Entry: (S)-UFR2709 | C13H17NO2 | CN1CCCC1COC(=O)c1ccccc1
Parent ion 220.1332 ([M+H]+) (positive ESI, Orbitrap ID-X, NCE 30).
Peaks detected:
98.0963 <1000>[C6H12N+]  105.0334 <121>[C7H5O+]  70.0650 <107>[C4H8N+]  220.1340 <35>[C13H18NO2+]
